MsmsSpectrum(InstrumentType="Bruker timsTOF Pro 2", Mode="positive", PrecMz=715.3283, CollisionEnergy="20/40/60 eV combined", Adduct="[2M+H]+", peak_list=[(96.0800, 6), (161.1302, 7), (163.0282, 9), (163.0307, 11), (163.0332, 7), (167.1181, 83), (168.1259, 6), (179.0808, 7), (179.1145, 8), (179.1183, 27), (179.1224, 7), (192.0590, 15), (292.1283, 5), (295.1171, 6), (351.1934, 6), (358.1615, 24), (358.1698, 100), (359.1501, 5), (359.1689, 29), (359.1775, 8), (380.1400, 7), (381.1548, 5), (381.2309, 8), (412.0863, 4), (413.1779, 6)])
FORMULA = C18H20FN5O2
PRECURSOR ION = C36H41F2N10O4+
FRAGMENTS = 179.1183 C10H15N2O+, 179.0808 C9H11N2O2+, 167.1181 C9H15N2O+, 163.0307 C8H4FN2O+, 96.0800 C6H10N+
RDBE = 11
SMILES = n1(C)nccc1C1OCCCC1CNC(=O)c1cc(F)cc2[nH]cnc12
